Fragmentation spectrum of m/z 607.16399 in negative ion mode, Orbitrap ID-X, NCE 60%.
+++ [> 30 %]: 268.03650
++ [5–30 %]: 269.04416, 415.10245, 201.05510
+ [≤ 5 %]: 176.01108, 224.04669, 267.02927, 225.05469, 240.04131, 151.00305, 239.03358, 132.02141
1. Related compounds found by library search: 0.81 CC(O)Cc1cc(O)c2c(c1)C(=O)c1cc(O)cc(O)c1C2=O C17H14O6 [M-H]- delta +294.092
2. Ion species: [M+HCOO]-
3. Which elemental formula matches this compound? C27H30O13
4. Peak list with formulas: 415.10245 C21H19O9-; 269.04416 C15H9O5-; 268.03650 C15H8O5-; 201.05510 C12H9O3-; 176.01108 C9H4O4-
5. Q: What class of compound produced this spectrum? Isoflavonoid O-glycosides
6. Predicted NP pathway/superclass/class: Shikimates and Phenylpropanoids > Isoflavonoids > Isoflavones
7. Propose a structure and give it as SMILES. CC1OC(Oc2ccc(-c3coc4cc(OC5OC(C)C(O)C(O)C5O)cc(O)c4c3=O)cc2)C(O)C(O)C1O
8. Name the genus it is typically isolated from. Streptomyces
